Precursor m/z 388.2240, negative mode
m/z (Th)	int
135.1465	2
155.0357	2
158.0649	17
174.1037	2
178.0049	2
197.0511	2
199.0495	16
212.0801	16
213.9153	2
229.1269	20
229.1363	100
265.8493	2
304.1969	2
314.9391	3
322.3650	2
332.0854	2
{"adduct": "[M+HCOO]-", "formula": "C20H29N3O2", "fragments": "229.1363 C14H17N2O-", "smiles": "CC(C)(C)CNC(=O)c1ccc(C(=O)N2CCCC3CNCC32)cc1", "name": "4-[(4aS,7aS)-octahydro-1H-pyrrolo[3,4-b]pyridine-1-carbonyl]-N-(2,2-dimethylpropyl)benzamide", "instrument": "Bruker timsTOF Pro 2", "collision_energy": "60 eV", "ccs": "197.3"}
